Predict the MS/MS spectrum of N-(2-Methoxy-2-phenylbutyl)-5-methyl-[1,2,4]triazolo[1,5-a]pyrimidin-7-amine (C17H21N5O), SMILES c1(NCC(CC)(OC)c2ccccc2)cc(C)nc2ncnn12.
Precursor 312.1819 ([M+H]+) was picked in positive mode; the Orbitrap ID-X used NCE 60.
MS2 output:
67.0287 13
91.0539 100
103.0539 5
108.0553 25
109.0506 83
115.0540 5
116.0618 17
126.0661 7
129.0696 23
131.0853 29
135.0662 25
150.0772 82
162.0774 6
167.0729 10
172.1122 5
181.0893 8
196.1119 10
198.1025 5
224.1059 5
250.1082 6
